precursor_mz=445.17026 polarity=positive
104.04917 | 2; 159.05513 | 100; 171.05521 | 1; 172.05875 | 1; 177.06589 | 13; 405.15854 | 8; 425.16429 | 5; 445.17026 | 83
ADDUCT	[M+H]+
FORMULA	C20H19F3N8O
RDBE	14
SMILES	Cn1nc(C(=O)N2CCCN(c3ccc4nnc(C(F)(F)F)n4n3)CC2)c2ccccc21
INSTRUMENT	Orbitrap ID-X
COLLISION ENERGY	merged NCE 20/45/60
